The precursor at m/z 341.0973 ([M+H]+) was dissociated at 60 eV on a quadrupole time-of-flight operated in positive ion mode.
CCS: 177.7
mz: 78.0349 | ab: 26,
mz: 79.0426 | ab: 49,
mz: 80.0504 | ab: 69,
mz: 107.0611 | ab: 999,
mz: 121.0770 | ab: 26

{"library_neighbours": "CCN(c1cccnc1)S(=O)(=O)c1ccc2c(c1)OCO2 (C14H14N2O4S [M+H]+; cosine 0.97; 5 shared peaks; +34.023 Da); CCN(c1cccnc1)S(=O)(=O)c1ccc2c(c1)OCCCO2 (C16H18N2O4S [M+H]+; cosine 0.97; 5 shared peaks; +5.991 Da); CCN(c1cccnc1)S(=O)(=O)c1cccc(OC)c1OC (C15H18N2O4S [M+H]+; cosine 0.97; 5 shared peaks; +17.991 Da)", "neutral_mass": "340.0893", "formula": "C15H17FN2O4S", "groups": "methoxy; sulfonamide; benzene ring; pyridine; aryl fluoride", "smiles": "CCN(c1cccnc1)S(=O)(=O)c1cc(OC)c(OC)cc1F"}
